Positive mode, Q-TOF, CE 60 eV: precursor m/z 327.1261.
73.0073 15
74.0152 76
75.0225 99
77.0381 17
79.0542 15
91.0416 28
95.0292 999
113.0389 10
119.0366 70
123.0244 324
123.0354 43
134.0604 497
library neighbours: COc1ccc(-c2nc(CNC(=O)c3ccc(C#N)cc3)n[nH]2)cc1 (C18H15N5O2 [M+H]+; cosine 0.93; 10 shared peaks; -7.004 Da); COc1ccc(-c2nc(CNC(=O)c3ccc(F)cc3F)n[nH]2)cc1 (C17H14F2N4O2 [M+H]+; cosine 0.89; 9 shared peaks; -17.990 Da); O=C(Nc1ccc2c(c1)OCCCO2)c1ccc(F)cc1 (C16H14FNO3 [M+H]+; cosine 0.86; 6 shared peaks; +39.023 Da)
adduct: [M+H]+
neutral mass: 326.1179
formula: C17H15FN4O2
precursor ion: C17H16FN4O2+
groups: amide, methoxy, benzene ring, aryl fluoride
smiles: c1(-c2ccc(OC)cc2)nc(CNC(=O)c2cccc(F)c2)n[nH]1
name: 3-fluoro-N-{[5-(4-methoxyphenyl)-1H-1,2,4-triazol-3-yl]methyl}benzamide
